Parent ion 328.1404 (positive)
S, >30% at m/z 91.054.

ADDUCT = [M+H]+
FORMULA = C16H17N5O3
DIAGNOSTIC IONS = 91.054 = benzyl/tropylium
SMILES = CCOC(=O)C(C)n1cnc2c(nnn2Cc2ccccc2)c1=O
INSTRUMENT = Orbitrap ID-X
COLLISION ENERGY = NCE 30
